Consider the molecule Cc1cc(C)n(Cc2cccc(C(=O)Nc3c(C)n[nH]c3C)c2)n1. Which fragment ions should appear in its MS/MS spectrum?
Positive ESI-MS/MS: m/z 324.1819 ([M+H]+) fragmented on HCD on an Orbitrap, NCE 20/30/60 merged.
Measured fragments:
Peak	Ion m/z	Int.	Ion
1	68.0127	13
2	69.0443	23
3	90.0459	37	C7H6+
4	91.0538	11	C7H7+
5	118.0409	31
6	119.0487	23	C8H7O+
7	136.0502	100	C6H6N3O+
8	213.1021	22	C13H13N2O+
9	228.1131	29	C13H14N3O+
10	231.1128	14
11	324.1819	80	C18H22N5O+
